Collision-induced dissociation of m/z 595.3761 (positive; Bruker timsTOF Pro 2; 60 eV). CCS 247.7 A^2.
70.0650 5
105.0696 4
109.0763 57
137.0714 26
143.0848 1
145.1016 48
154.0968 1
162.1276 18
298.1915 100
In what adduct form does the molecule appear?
[2M+H]+
Mass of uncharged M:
297.1841
MolecularFormula:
C18H23N3O
State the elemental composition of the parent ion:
C36H47N6O2+
Give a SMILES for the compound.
Cc1ccc(C2CCCN2C(=O)Cc2c(C)n[nH]c2C)cc1
